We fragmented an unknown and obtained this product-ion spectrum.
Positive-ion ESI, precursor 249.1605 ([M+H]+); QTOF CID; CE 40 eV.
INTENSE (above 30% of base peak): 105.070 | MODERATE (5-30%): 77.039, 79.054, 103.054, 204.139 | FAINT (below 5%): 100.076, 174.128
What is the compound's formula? C14H20N2O2
Top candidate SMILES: CC1OCCN(CCc2ccccc2)C1C(N)=O
